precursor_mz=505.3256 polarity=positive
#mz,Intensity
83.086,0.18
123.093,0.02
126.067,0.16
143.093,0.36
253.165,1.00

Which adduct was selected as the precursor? [2M+H]+
Exact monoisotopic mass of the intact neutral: 252.1586
What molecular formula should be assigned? C12H20N4O2
Which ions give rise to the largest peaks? 253.165 C12H21N4O2+; 143.093 C5H11N4O+; 126.067 C5H8N3O+; 83.086 C6H11+
Output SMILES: O=c1[nH]nc(CCCNC(=O)C2CCCCC2)[nH]1
Which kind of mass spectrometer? Bruker timsTOF Pro 2
CE: 20/40/60 eV combined
CCS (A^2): 233.5
